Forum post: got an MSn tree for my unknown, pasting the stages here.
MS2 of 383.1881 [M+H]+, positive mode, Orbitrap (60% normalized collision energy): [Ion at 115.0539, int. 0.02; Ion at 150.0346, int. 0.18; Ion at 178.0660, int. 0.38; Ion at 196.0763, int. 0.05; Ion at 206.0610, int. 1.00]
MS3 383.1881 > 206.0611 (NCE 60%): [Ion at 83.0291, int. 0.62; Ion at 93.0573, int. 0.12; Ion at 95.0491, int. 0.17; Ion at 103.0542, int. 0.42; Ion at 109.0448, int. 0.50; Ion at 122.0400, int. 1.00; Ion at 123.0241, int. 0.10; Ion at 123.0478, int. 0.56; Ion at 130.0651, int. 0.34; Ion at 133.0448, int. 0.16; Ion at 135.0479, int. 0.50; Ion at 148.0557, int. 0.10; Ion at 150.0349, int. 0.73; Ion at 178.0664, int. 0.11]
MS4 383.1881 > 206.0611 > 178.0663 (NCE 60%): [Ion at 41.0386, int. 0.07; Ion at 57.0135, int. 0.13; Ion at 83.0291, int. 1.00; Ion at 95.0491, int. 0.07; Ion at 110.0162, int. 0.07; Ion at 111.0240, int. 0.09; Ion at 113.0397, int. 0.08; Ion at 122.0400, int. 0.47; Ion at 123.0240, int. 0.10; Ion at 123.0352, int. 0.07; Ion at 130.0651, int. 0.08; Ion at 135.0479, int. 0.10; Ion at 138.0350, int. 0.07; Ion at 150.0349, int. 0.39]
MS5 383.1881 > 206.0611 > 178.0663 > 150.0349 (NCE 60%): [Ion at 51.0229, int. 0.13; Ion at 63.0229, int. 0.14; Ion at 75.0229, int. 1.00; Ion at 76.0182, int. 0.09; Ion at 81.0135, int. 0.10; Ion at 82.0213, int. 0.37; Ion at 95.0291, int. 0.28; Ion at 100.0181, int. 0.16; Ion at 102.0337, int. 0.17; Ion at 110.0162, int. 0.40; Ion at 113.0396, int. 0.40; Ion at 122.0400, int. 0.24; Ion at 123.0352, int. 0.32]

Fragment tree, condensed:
C21H24FN4O2+ -(C10H15N3)-> C11H9FNO2+ -(CO)-> C10H9FNO+ -(C2H4)-> C8H5FNO+
Formula: C21H23FN4O2
Smiles: Cc1ccncc1N1CCN(C(=O)c2cc(N3CCCC3=O)ccc2F)CC1
Name: 1-{4-fluoro-3-[4-(4-methylpyridin-3-yl)piperazine-1-carbonyl]phenyl}pyrrolidin-2-one
